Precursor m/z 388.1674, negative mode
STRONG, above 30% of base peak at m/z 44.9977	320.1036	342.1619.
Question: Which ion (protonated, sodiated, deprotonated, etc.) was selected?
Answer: [M+HCOO]-
Question: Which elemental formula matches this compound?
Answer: C19H22FN3O2
Question: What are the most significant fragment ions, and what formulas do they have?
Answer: 342.1619 C19H21FN3O2-
Question: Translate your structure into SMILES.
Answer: O=C(NCC1CCN1C1CCOCC1)c1cc(F)c2ncccc2c1
Question: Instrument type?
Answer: Orbitrap ID-X
Question: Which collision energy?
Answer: 15% (normalized)
